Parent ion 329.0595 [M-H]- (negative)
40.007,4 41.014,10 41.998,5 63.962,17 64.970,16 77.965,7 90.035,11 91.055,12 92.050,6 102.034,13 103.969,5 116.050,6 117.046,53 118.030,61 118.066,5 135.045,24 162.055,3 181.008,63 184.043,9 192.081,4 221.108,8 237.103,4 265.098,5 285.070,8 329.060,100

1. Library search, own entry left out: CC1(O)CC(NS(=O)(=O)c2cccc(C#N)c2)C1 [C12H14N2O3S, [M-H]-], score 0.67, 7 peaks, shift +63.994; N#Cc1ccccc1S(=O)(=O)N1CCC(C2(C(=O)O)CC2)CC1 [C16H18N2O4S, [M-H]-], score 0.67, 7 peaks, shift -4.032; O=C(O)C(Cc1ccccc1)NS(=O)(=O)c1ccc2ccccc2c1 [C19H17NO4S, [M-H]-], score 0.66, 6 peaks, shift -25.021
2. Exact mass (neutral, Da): 330.0674
3. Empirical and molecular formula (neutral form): C16H14N2O4S
4. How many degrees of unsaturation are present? 11
5. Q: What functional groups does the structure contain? carboxylic acid, nitrile, sulfonamide, benzene ring
6. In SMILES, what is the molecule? N#Cc1ccccc1S(=O)(=O)NCCc1cccc(C(=O)O)c1
7. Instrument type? Orbitrap ID-X, MSn scans merged into one pseudo-MS2
8. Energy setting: NCE 20/30/40/60 merged
